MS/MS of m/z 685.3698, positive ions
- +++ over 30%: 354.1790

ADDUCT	[2M+Na]+
FORMULA	C18H25N3O3
PRECURSOR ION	C36H50N6NaO6+
FRAGMENTS	354.1790 C18H25N3NaO3+
INSTRUMENT	Bruker timsTOF Pro 2
COLLISION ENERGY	40 eV
CCS	278.9
